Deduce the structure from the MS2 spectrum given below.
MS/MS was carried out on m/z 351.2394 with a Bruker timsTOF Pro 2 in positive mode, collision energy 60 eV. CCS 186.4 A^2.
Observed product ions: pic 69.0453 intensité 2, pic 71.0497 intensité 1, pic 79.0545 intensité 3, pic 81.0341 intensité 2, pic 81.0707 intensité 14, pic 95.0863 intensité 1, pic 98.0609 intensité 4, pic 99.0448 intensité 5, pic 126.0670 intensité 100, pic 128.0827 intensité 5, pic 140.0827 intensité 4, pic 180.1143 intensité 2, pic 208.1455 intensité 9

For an [M+H]+ ion, the uncharged species has mass 351.2394 - 1.0073 = 350.2321 Da.
Q: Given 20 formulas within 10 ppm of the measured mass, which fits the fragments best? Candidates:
C18H30N4O3 +0.9 ppm, 100%
C12H31N8O2P +3.9 ppm, 100%
C11H27FN10O2 +5.4 ppm, 100%
C14H26N10O +8.6 ppm, 97%
Tied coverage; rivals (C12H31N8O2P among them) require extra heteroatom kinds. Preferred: C18H30N4O3, +0.9 ppm, RDBE 6.
My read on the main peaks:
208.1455 C11H18N3O+, loss of C7H13NO2
128.0827 C5H10N3O+, loss of C13H21NO2
126.0670 C5H8N3O+, loss of C13H23NO2
99.0448 C5H7O2+, loss of C13H24N4O
81.0707 C6H9+, loss of C12H22N4O3
Formula C18H30N4O3 - structure CCOC1CC(C(=O)NC2CCCCC2Cc2nn(C)c(=O)n2C)C1.
